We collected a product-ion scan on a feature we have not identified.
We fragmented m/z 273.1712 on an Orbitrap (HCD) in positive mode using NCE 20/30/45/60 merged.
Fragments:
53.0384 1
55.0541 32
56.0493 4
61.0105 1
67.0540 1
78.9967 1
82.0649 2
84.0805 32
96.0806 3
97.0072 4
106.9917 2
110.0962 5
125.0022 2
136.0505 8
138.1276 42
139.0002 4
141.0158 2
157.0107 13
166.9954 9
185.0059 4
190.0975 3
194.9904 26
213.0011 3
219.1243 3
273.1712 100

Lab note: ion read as [M+H]+, so M = 273.1712 - 1.0073 = 272.1639 Da.
Only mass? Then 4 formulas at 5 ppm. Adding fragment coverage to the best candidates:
C7H22ClFN8 -0.3 ppm, 0%
C15H20N4O +0.8 ppm, 68%
C15H28S2 +2.5 ppm, 19%
C12H21FN4O2 -3.4 ppm, 59%
Fragment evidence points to C15H20N4O; deviation +0.8 ppm, 8 rings plus double bonds.
The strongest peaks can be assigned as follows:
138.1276 C9H16N+, loss of C6H5N3O
136.0505 C6H6N3O+, loss of C9H15N
110.0962 C7H12N+, loss of C8H9N3O
84.0805 C5H10N+, loss of C10H11N3O; tetrahydropyridinium (piperidine type)
56.0493 C3H6N+, loss of C12H15N3O
55.0541 C4H7+, loss of C11H14N4O
Fragment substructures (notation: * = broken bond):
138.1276 *C1CCCN(CC2CC2)C1
136.0505 *n1c(=O)[nH]c2cccnc21
55.0541 *CC1CC1
Match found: C15H20N4O / O=c1[nH]c2cccnc2n1C1CCCN(CC2CC2)C1
